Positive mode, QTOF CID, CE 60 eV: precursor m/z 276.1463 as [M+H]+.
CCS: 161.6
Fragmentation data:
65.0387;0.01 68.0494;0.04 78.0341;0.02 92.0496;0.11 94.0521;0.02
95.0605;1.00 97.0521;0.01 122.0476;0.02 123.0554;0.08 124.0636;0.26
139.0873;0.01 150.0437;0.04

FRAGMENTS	123.0554 C6H7N2O+; 95.0605 C5H7N2+; 92.0496 C6H6N+
FORMULA	C13H17N5O2
SMILES	COc1ccc(C)nc1NC(=O)NCc1ccnn1C
